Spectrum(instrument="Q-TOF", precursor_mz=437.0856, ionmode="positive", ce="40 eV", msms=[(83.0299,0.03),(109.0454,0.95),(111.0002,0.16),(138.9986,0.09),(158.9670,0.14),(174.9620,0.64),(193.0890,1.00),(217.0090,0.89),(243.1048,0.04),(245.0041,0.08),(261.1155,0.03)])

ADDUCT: [M+H]+
FORMULA: C19H18ClFN4O3S
SMILES: c1cc(S(=O)(=O)CCCC(=O)Nc2ncn(Cc3cccc(F)c3)n2)ccc1Cl
